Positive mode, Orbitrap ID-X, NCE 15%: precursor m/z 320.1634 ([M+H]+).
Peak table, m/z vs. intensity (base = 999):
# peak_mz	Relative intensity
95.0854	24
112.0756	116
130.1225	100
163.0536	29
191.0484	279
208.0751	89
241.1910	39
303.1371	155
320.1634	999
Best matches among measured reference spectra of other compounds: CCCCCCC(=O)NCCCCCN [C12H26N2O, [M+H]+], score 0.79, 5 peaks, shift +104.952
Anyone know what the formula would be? C13H25N3O4S
Formula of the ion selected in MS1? C13H26N3O4S+
Structural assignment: NS(=O)(=O)N1CCC(C(=O)NC2CCC(CO)CC2)CC1
